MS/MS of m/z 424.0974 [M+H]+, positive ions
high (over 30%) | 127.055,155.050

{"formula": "C21H17N3O5S", "smiles": "c1(OC(=O)c2ccc3ccccc3c2)cc(N)n(S(=O)(=O)c2ccc(OC)cc2)n1", "instrument": "Bruker timsTOF Pro 2", "collision_energy": "20/40/60 eV combined", "ccs": "200.3"}
